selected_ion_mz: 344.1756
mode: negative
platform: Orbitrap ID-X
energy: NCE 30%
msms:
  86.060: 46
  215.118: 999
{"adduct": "[M-H]-", "formula": "C22H23N3O", "groups": "amide, benzene ring, indole", "smiles": "c12cc[nH]c1cccc2CN(Cc1cccc2[nH]ccc12)C(=O)CCC"}
